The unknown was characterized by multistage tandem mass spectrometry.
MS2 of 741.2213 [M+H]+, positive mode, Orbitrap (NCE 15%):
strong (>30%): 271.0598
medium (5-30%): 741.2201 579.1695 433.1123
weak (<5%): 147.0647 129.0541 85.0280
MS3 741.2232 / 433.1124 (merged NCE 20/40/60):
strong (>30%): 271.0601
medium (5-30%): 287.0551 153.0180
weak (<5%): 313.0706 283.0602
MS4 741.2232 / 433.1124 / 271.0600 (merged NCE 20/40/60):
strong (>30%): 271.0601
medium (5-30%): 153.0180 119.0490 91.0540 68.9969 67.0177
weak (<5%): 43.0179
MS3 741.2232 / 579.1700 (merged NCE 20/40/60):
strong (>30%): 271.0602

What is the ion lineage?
C33H41O19+, minus C12H20O9 gives C21H21O10+, minus C6H10O5 gives C15H11O5+
C33H41O19+, minus C6H10O5 gives C27H31O14+
{"formula": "C33H40O19", "class": "Phenylpropanoids and polyketides > Flavonoids", "smiles": "CC1OC(OC2C(Oc3cc(O)c4c(=O)cc(-c5ccc(O)cc5)oc4c3)OC(COC3OC(CO)C(O)C(O)C3O)C(O)C2O)C(O)C(O)C1O"}
